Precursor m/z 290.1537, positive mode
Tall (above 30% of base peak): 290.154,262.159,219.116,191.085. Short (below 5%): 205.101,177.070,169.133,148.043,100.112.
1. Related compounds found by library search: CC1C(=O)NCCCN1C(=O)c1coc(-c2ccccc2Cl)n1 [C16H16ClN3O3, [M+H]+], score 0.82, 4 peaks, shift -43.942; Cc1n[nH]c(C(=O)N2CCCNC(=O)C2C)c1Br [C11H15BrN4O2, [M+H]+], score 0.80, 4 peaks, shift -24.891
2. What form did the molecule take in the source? [M+H]+
3. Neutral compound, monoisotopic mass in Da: 289.1460
4. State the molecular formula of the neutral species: C12H23N3O3S
5. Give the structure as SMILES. CCC1C(=O)NCCCN1CCN1CCCS1(=O)=O
6. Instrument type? Bruker timsTOF Pro 2
7. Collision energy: 20 eV
8. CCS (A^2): 162.3
